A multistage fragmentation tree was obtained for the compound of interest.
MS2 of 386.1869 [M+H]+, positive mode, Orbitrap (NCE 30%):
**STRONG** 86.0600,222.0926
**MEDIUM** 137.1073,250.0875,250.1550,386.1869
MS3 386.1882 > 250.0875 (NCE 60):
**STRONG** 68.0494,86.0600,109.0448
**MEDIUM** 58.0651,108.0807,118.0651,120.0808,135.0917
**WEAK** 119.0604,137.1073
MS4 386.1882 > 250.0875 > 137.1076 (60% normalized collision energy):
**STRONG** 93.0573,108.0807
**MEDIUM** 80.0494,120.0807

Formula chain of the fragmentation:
C21H25FN3O3+ -(C8H12N2)-> C13H13FNO3+
FORMULA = C21H24FN3O3
SMILES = CCc1cnccc1CNC(=O)C1CC(O)CN1C(=O)Cc1ccccc1F
